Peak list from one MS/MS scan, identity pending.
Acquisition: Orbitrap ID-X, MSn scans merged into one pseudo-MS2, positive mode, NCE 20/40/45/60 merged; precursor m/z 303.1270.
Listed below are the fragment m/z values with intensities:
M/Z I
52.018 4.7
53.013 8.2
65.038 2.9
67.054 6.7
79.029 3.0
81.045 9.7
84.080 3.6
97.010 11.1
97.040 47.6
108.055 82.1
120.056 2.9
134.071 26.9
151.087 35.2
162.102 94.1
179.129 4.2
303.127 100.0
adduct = [M+H]+
precursor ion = C15H19N4OS+
formula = C15H18N4OS
rdbe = 9
smiles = O=C(Cc1ccsc1)NCC1CCCN1c1ncccn1
